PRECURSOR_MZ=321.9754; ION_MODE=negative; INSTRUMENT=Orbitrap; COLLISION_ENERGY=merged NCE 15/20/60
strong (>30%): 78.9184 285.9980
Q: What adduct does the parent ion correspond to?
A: [M+Cl]-
Q: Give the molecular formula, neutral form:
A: C13H10BrN3
Q: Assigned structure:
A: c1(CNc2ccc(C#N)nc2)cccc(Br)c1
Q: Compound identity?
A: 5-[(3-Bromophenyl)methylamino]pyridine-2-carbonitrile
